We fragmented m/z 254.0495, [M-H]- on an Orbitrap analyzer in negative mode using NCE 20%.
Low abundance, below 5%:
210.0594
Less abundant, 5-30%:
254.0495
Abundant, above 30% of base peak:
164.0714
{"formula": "C11H13NO4S", "fragments": "164.0714 C9H10NO2-", "smiles": "Cc1ccoc1C(=O)NC1(C(=O)O)CCSC1"}
